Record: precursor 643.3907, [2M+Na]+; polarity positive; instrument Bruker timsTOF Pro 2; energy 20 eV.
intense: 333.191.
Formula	C15H26N4O3
Fragments	333.191 C15H26N4NaO3+
